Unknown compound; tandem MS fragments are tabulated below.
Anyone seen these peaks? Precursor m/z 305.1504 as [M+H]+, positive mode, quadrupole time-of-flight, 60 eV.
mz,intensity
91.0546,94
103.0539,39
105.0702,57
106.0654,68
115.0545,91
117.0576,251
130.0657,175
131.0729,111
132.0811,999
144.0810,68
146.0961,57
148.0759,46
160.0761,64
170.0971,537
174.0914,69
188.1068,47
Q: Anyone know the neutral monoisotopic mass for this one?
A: 304.1423
Q: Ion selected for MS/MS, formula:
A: C16H21N2O4+
Q: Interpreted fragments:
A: 170.0971 C12H12N+, 132.0811 C9H10N+, 117.0576 C8H7N+
Q: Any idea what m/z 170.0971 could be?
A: C12H12N+
Q: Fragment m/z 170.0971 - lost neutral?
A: C4H9NO4
Q: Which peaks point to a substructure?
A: 91.0546 = benzyl/tropylium
Q: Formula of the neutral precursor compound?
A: C16H20N2O4
Q: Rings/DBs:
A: 8
Q: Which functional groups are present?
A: carboxylic acid; amide; lactam; benzene ring
Q: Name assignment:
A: 2-[N-methyl-4-(2-oxo-1,2,3,4-tetrahydroquinolin-1-yl)butanamido]acetic acid
Q: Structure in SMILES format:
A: CN(CC(=O)O)C(=O)CCCN1C(=O)CCc2ccccc21
